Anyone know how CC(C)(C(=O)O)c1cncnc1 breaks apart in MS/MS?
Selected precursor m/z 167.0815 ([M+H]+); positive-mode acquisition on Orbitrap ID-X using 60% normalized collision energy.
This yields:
+++, above 30% of base peak	121.076 [C7H9N2+], 107.060 [C6H7N2+], 94.065
++, 5-30%	67.054, 122.084 [C7H10N2+], 80.037 [C4H4N2+], 151.050 [C7H7N2O2+], 65.038, 68.049, 81.045 [C4H5N2+], 94.053 [C5H6N2+]
+, below 5%	112.076, 80.049, 93.057, 53.038 [C4H5+], 95.049, 96.044, 41.038 [C3H5+]
